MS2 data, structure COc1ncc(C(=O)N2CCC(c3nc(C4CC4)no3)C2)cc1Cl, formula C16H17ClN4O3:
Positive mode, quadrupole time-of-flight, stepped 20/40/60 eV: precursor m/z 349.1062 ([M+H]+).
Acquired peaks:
[(72.9851,4) | (114.0114,5) | (126.9829,5) | (128.9748,3) | (142.0064,10) | (170.0017,100) | (173.1297,3) | (349.1070,16)]
Collision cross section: 181.8
